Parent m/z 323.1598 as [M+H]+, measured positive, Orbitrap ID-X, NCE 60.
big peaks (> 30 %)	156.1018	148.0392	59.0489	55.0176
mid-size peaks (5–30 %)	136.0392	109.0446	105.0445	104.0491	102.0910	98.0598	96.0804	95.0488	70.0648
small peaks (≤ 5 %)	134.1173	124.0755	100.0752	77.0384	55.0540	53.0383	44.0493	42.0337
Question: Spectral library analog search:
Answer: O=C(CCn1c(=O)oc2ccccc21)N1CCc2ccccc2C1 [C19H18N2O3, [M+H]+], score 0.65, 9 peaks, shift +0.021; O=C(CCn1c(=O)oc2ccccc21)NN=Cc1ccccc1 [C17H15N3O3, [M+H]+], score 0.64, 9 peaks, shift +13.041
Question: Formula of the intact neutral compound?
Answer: C16H22N2O5
Question: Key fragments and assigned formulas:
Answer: 156.1018 C8H14NO2+, 148.0392 C8H6NO2+, 136.0392 C7H6NO2+, 102.0910 C5H12NO+, 98.0598 C5H8NO+, 70.0648 C4H8N+, 59.0489 C3H7O+, 55.0176 C3H3O+
Question: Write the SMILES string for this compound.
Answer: COCCN(CCOC)C(=O)CCn1c(=O)oc2ccccc21
